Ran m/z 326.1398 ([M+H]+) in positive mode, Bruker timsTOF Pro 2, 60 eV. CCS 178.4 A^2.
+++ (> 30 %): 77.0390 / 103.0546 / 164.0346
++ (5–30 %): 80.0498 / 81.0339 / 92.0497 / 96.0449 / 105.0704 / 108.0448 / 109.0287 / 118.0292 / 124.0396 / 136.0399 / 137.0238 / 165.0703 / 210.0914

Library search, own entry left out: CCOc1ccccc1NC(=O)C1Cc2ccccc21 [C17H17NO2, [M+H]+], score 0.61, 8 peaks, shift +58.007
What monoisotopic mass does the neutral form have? 325.1314
Formula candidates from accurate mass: C19H19NO4 (+3.4 ppm), C17H16FN5O (-4.2 ppm), C20H20FNS (+7.6 ppm), C16H21ClFN3O (-9.8 ppm); 42 CHNOPSFCl formulas within 10 ppm
Assigned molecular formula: C19H19NO4
Number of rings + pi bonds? 11
Structural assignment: CC(C)Oc1ccc(C(=O)O)cc1NC(=O)C1Cc2ccccc21
